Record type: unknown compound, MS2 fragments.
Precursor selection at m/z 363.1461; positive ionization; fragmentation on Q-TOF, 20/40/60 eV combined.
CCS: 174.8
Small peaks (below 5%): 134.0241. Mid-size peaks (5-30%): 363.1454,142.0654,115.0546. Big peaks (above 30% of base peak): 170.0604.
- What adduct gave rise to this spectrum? [M+H]+
- So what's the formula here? C20H18N4O3
- Inferred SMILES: Cc1ccc2cccc(C(=O)N3CC4CC3C4c3ocnc3C(N)=O)c2n1
